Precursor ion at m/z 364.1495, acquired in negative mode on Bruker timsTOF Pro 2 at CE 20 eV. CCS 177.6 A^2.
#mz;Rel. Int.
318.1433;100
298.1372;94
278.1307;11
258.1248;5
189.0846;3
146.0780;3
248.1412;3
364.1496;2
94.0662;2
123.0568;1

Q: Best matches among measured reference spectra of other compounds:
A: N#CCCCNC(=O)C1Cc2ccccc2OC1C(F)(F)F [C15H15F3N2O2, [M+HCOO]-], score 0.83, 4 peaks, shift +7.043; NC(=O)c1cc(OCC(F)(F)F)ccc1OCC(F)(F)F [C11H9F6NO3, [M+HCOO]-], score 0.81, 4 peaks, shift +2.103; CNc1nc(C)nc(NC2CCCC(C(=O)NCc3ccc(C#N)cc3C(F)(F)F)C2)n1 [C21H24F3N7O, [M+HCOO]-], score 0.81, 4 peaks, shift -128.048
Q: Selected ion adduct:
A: [M+HCOO]-
Q: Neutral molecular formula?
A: C14H20F3N3O2
Q: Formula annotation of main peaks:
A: 318.1433 C14H19F3N3O2-; 298.1372 C14H18F2N3O2-; 278.1307 C14H17FN3O2-; 258.1248 C14H16N3O2-; 189.0846 C8H11F2N2O-
Q: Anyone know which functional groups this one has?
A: urea, trifluoromethyl
Q: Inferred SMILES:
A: Cc1noc(C)c1CNC(=O)NC(C1CCCC1)C(F)(F)F
